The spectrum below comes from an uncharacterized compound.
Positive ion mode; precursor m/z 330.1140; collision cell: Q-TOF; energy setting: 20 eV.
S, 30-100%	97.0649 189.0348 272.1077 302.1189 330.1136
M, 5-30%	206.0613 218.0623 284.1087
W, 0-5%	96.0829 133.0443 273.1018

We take [M+H-NH3]+, so the intact neutral weighs 330.1140 + 16.0193 = 346.1333 Da.
Formula: C18H19FN2O4, +1.1 ppm, RDBE 10 (one of 78 candidates at 10 ppm).
Subformula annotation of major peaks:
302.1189 C17H17FNO3+, loss of carbon monoxide (CO)
272.1077 C16H15FNO2+, loss of C2H2O2
206.0613 C11H9FNO2+, loss of C7H8O2
189.0348 C11H6FO2+, loss of C7H11NO2
97.0649 C6H9O+, loss of C12H8FNO3
It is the C18H19FN2O4 compound drawn as NC(=O)C1(CNC(=O)c2ccc(-c3ccccc3F)o2)CCOCC1.
